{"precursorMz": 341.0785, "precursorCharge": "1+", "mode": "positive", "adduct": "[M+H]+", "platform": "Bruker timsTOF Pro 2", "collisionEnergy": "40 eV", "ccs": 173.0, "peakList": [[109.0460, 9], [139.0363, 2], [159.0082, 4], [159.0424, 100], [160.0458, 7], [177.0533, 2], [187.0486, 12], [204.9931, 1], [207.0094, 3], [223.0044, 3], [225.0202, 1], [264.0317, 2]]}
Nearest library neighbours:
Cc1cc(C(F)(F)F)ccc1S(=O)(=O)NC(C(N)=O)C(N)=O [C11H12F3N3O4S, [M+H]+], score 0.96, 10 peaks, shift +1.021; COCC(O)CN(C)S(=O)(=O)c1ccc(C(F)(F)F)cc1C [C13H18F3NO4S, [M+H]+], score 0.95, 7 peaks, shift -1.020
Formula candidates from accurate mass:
C15H17O7P (+0.1 ppm), C14H19ClF2O3S (+0.2 ppm), C12H15F3N2O4S (+2.2 ppm), C11H17ClF4O5 (+3.4 ppm), C8H15F3N2O9 (-5.1 ppm); 116 CHNOPSFCl formulas within 10 ppm
Write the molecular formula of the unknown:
C12H15F3N2O4S
Fragment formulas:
159.0424 C8H6F3+
Give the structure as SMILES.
CNC(=O)C(CO)NS(=O)(=O)c1ccc(C(F)(F)F)cc1C
